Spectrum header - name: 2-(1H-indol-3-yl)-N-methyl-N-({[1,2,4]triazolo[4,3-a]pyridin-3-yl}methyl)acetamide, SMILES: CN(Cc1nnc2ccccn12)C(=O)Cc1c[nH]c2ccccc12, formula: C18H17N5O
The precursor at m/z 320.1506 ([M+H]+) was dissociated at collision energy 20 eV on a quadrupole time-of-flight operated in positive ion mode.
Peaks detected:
<5%: 130.0657 [C9H8N+]; 261.1132 | 5-30%: 120.0559 [C6H6N3+]; 132.0559 [C7H6N3+]; 320.1520 [C18H18N5O+] | >30%: 163.0984 [C8H11N4+]
